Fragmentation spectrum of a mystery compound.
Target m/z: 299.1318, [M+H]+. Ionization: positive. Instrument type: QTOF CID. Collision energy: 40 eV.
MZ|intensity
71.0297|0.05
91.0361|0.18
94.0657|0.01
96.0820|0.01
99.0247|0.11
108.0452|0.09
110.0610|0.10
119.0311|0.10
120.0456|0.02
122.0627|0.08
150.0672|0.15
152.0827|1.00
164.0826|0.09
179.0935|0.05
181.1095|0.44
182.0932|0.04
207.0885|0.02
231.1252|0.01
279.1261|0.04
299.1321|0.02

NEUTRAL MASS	298.1241
PRECURSOR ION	C13H17F2N4O2+
FRAGMENTS	119.0311 C5H5F2O+, 91.0361 C4H5F2+, 71.0297 C4H4F+
FORMULA	C13H16F2N4O2
RDBE	7
GROUPS	amide; phenol; aniline nitrogen; pyrrolidine; pyrimidine
SMILES	Oc1cc(C2CCN(C(=O)C3CC(F)(F)C3)C2)nc(N)n1
